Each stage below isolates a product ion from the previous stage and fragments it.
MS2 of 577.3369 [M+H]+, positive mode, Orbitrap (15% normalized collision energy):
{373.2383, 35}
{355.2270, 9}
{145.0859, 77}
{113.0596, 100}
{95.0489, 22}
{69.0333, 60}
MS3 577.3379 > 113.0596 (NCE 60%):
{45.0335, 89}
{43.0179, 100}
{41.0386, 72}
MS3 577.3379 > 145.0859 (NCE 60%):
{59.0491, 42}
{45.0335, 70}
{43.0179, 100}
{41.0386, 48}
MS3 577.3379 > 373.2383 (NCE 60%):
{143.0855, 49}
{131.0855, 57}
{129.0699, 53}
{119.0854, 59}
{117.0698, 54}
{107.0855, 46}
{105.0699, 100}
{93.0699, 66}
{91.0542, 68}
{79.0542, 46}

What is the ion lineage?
C32H49O9+ -(C26H40O7)-> C6H9O2+
C32H49O9+ -(C25H36O6)-> C7H13O3+
C32H49O9+ -(C9H16O5)-> C23H33O4+
formula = C32H48O9
class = Steroid lactones
smiles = COC1CC(OC2CCC3(C)C(CCC4C3CCC3(C)C(C5=CC(=O)OC5)C(OC(C)=O)CC43O)C2)OC(C)C1O
name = Oleandrin
